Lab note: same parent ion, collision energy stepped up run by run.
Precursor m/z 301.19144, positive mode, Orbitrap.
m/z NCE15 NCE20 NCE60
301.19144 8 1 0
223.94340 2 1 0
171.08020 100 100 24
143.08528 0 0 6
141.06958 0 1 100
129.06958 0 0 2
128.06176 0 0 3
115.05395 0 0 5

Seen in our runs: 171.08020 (C12H11O+) tops the low-energy scan, 141.06958 (C11H9+) tops the high-energy scan.
Question: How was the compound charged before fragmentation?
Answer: [M+H]+
Question: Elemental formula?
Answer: C18H24N2O2
Question: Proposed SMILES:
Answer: COc1ccc2ccccc2c1CNCCN1CCOCC1
